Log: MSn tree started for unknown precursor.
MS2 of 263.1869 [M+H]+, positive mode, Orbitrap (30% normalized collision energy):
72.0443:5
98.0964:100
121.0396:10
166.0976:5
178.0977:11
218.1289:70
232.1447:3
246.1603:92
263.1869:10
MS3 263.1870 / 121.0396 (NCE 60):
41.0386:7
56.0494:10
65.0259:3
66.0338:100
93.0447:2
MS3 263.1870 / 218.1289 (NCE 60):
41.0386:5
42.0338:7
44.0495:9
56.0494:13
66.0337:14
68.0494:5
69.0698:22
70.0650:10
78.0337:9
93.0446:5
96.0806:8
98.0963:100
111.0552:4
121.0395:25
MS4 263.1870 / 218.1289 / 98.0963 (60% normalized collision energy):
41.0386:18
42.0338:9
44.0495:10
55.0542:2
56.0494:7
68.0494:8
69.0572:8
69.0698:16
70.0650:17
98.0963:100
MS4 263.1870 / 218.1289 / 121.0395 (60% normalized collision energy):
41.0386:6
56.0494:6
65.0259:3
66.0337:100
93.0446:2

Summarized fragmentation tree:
C14H23N4O+, minus C8H18N2 gives C6H5N2O+
C14H23N4O+, minus C2H7N gives C12H16N3O+, minus C6H4N2O gives C6H12N+
C14H23N4O+, minus C2H7N gives C12H16N3O+, minus C6H11N gives C6H5N2O+
1. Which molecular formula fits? C14H22N4O
2. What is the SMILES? C1C(CCN)CCN1c1ccc(C(=O)N(C)C)cn1
